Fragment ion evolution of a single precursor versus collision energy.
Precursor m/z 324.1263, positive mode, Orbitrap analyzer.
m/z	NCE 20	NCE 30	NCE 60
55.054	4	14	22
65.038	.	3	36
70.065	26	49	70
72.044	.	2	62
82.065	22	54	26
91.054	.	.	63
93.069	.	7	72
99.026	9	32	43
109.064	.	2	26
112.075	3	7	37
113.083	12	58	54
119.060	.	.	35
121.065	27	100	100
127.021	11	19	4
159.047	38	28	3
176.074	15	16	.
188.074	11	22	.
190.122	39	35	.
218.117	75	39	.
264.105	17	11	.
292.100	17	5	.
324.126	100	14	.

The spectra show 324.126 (C16H22NO4S+) as the strongest signal at low energy, with 121.065 (C8H9O+) taking its place at high energy.
ADDUCT: [M+H]+
FORMULA: C16H21NO4S
SMILES: COC(=O)CSC1CCN(C(=O)COc2ccc(C)cc2)C1
